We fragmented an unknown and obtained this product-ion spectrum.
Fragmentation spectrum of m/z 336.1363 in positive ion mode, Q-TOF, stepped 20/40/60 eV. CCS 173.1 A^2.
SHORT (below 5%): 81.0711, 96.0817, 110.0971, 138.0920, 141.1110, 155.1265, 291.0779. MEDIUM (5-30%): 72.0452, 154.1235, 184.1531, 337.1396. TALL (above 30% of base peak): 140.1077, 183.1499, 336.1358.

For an [M+H]+ ion, the uncharged species has mass 336.1363 - 1.0073 = 335.1290 Da.
Of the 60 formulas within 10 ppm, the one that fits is C14H20F3N3OS (+3.3 ppm, RDBE 5).
Product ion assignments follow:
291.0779 C12H14F3N2OS+, loss of dimethylamine or ethylamine (C2H7N)
183.1499 C10H19N2O+, loss of C4H2F3NS
154.1235 C9H16NO+, loss of C5H5F3N2S
140.1077 C8H14NO+, loss of C6H7F3N2S
138.0920 C8H12NO+, loss of C6H9F3N2S
110.0971 C7H12N+, loss of C7H9F3N2OS
96.0817 C6H10N+, loss of C8H11F3N2OS
72.0452 C3H6NO+, loss of C11H15F3N2S
Explained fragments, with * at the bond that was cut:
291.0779 *C(=O)CC1CCN(Cc2ncc(C(F)(F)F)s2)CC1
183.1499 *CN1CCC(CC(=O)N(C)C)CC1
154.1235 *CCC(CC*)CC(=O)N(C)C
138.0920 *CN1CCC(CC(*)=O)CC1
Solution: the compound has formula C14H20F3N3OS and SMILES CN(C)C(=O)CC1CCN(Cc2ncc(C(F)(F)F)s2)CC1.
Similar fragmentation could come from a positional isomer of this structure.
